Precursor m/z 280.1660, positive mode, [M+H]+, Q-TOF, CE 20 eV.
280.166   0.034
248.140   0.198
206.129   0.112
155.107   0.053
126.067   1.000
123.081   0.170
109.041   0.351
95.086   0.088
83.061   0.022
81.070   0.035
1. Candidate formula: C14H21N3O3
2. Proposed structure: COC(=O)CC1(NC(=O)c2cnn(C)c2)CCCCC1
3. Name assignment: methyl 2-[1-(1-methyl-1H-pyrazole-4-amido)cyclohexyl]acetate
